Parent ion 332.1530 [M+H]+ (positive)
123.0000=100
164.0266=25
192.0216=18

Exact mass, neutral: 331.1451. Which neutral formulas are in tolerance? C18H22ClN3O (+1.8 ppm), C8H23ClFN9S (-3.8 ppm), C12H23F2NO7 (+4.4 ppm), C19H25NS2 (+8.7 ppm); 44 CHNOPSFCl formulas within 10 ppm. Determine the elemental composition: C18H22ClN3O. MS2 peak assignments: 192.0216 C10H7ClNO+; 164.0266 C9H7ClN+. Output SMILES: Cn1c(C(=O)N2CCC3CNCC3CC2)c(Cl)c2ccccc21. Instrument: Bruker timsTOF Pro 2. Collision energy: 60 eV. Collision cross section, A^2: 175.0.
